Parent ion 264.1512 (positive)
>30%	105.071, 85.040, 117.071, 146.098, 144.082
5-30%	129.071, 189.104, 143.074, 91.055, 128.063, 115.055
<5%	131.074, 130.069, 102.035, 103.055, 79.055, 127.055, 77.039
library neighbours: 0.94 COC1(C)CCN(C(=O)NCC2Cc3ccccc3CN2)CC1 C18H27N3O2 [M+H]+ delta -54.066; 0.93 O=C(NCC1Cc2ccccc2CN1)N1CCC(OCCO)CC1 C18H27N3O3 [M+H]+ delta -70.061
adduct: [M+H]+
formula: C14H18FN3O
precursor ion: C14H19FN3O+
groups: secondary amine, urea, benzene ring
smiles: O=C(NCC1Cc2ccccc2CN1)N1CC(F)C1
instrument: Bruker timsTOF Pro 2
collision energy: 40 eV
ccs: 161.4
